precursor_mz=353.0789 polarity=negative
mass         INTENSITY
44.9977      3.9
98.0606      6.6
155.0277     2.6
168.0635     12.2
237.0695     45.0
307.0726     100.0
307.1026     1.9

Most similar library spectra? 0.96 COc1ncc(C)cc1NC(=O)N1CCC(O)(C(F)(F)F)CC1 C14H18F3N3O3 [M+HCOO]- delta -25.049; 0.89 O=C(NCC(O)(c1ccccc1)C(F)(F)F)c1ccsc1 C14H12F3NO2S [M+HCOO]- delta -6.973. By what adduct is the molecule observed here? [M+HCOO]-. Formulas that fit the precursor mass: C12H15F3N2O2S (+0.2 ppm), C10H9F5N6 (-0.6 ppm), C11H17ClF4O3 (+1.5 ppm), C9H16F4N2O3S (-3.5 ppm); 29 CHNOPSFCl formulas within 5 ppm. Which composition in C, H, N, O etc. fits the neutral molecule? C12H15F3N2O2S. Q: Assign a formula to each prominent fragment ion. 307.0726 C12H14F3N2O2S-; 98.0606 C5H8NO-. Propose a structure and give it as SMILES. Cc1cscc1NC(=O)N1CCC(O)(C(F)(F)F)CC1. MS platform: Orbitrap ID-X. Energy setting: 20% (normalized).
